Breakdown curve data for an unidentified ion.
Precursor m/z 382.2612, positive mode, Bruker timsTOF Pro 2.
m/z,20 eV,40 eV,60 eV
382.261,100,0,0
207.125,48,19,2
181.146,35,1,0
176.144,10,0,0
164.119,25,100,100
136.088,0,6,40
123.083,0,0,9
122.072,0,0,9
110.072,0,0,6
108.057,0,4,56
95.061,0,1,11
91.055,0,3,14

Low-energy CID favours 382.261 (C22H32N5O+), whereas high-energy CID favours 164.119 (C9H14N3+).
1. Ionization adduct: [M+H]+
2. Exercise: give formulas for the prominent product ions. 207.125 C10H15N4O+; 181.146 C9H17N4+; 176.144 C12H18N+; 164.119 C9H14N3+; 136.088 C7H10N3+; 108.057 C5H6N3+; 95.061 C5H7N2+; 91.055 C7H7+
3. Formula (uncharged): C22H31N5O
4. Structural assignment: Cn1cc(N2CCCC(NC(=O)NCC3(Cc4ccccc4)CCC3)C2)cn1
